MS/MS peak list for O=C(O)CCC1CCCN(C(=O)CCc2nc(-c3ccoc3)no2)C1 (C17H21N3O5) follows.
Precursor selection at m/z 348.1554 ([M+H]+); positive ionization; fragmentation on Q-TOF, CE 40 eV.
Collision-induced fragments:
Intense [> 30 %] | 95.0865 [C7H11+] 96.0816 [C6H10N+] 123.0817 [C8H11O+] 135.0559 [C7H7N2O+] 140.1079 [C8H14NO+] 163.0510 [C8H7N2O2+] 212.1286 [C11H18NO3+] 240.1236
Moderate [5–30 %] | 81.0711 [C6H9+] 100.0401 105.0705 [C8H9+] 107.0612 [C6H7N2+] 120.0453 138.0919 [C8H12NO+] 158.1181 [C8H16NO2+] 222.1127
